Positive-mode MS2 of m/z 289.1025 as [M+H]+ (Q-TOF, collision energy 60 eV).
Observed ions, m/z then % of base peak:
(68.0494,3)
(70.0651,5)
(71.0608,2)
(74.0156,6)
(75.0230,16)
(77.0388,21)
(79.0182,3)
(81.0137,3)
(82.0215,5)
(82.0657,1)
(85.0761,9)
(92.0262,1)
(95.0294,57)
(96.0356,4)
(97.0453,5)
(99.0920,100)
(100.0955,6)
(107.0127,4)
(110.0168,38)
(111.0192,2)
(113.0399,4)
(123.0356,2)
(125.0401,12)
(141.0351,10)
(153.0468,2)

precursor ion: C12H18FN2O3S+
diagnostic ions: 77.0388 = phenyl
formula: C12H17FN2O3S
smiles: COc1ccc(S(=O)(=O)N2CCCNCC2)cc1F
